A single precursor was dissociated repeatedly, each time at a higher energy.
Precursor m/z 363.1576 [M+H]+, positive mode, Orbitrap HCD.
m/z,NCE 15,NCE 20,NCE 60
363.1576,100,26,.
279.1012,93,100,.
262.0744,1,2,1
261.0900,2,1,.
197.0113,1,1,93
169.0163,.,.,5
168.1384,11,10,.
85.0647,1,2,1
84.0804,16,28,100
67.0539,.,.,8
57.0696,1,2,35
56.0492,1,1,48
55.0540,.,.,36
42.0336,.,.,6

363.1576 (C18H24ClN4O2+) is most intense at low collision energy but is overtaken by 84.0804 (C5H10N+) at high collision energy.
Question: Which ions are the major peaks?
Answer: 279.1012 C13H16ClN4O+; 168.1384 C10H18NO+; 84.0804 C5H10N+; 57.0696 C4H9+; 56.0492 C3H6N+; 55.0540 C4H7+
Question: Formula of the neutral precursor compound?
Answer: C18H23ClN4O2
Question: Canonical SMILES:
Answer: CC(C)CC(=O)N1CCC(NC(=O)c2cc3cc(Cl)ccn3n2)CC1
